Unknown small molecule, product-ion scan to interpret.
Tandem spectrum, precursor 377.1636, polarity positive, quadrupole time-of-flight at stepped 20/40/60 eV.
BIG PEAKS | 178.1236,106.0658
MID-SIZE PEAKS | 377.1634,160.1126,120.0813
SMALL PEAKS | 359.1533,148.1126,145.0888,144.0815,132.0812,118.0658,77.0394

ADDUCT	[M+H]+
FORMULA	C20H25ClN2O3
SMILES	CCC(O)CN(CC(=O)Nc1cc(C)c(Cl)cc1OC)c1ccccc1
